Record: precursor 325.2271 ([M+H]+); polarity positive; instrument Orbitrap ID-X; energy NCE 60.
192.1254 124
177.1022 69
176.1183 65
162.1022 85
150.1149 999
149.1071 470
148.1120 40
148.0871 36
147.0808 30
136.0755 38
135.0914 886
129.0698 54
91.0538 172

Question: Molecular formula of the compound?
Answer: C21H28N2O
Question: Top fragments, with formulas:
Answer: 150.1149 C9H14N2+; 149.1071 C9H13N2+; 91.0538 C7H7+
Question: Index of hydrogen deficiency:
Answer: 9
Question: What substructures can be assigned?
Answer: amide, aniline nitrogen, benzene ring
Question: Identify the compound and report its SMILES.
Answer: CCN(CC)c1ccc(NC(=O)CCCc2ccccc2)c(C)c1
